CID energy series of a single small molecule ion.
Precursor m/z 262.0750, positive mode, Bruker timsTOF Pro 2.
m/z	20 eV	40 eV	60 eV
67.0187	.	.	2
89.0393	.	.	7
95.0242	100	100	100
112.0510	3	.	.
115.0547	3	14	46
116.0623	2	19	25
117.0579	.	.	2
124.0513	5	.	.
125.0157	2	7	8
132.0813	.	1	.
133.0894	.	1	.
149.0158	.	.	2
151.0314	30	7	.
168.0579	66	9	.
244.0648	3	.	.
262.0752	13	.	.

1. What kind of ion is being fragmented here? [M+H]+
2. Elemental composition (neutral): C13H12ClN3O
3. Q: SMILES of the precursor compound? O=C(NC1CC1c1cccc(Cl)c1)c1cc[nH]n1
